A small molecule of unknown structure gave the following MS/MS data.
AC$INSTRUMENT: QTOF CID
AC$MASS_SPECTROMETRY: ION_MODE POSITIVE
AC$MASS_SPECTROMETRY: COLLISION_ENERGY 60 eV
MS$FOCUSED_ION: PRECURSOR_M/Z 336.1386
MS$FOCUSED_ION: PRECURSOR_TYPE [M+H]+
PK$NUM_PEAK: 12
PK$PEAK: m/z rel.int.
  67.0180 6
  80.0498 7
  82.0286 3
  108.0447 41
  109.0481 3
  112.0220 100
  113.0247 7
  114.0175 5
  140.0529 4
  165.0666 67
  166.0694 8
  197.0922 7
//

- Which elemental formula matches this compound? C16H21N3O3S
- Structure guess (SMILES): COC(=O)C1=C(C)N(C)C(=O)N(C)C1c1cnc(C2CCC2)s1
